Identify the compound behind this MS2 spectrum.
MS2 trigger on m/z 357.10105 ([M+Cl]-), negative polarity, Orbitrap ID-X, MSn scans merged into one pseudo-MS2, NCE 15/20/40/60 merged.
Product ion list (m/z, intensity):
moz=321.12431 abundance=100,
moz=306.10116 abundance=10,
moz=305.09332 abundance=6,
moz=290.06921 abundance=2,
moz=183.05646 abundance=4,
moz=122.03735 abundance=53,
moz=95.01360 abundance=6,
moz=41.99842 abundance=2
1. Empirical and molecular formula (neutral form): C19H18N2O3
2. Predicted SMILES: COc1cc(OC)cc(C(=O)Nc2cccc3nc(C)ccc23)c1
3. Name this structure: 3,5-dimethoxy-N-(2-methylquinolin-5-yl)benzamide
